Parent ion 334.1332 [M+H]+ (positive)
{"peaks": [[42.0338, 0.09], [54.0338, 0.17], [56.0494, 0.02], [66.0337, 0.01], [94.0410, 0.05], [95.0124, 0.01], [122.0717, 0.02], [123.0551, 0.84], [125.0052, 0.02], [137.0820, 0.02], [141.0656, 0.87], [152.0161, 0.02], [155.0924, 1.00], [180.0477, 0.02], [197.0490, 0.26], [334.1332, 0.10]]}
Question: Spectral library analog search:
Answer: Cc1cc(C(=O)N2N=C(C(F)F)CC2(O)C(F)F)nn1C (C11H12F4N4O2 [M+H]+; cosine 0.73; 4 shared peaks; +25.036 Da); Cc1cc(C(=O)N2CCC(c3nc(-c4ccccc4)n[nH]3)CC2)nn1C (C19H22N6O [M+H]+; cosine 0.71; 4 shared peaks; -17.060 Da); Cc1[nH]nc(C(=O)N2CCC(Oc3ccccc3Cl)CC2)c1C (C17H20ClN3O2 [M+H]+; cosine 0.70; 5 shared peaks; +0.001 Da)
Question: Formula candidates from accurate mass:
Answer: C15H19N5O2S (-0.1 ppm), C13H13F2N9 (-0.8 ppm), C10H23NO11 (-3.6 ppm), C12H25F2NO3S2 (+4.6 ppm); 29 CHNOPSFCl formulas within 5 ppm
Question: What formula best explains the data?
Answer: C15H19N5O2S
Question: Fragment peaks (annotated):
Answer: 197.0490 C7H9N4OS+, 155.0924 C6H11N4O+, 123.0551 C6H7N2O+
Question: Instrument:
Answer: Orbitrap ID-X, MSn scans merged into one pseudo-MS2
Question: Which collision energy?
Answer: merged NCE 15/20/40/60
